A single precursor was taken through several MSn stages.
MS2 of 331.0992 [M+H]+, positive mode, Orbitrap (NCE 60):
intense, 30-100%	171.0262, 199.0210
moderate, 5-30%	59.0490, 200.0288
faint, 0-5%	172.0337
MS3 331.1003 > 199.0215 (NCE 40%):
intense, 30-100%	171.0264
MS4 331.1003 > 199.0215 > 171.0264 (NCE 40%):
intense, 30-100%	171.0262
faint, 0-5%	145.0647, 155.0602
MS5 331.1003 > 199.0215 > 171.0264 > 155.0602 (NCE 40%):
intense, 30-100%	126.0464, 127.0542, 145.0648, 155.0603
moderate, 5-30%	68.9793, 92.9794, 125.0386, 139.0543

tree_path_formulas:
C18H19O4S+ -(C6H12O3)-> C12H7OS+ -(CO)-> C11H7S+
What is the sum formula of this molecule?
C18H18O4S
Top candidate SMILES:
c1ccc(OC(C)(C)C(=O)OCC)c2c1c1ccccc1[s+]2[O-]
